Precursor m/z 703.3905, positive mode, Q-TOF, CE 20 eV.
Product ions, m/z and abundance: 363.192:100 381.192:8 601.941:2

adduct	[2M+Na]+
neutral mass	340.2012
formula	C18H24N6O
precursor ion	C36H48N12NaO2+
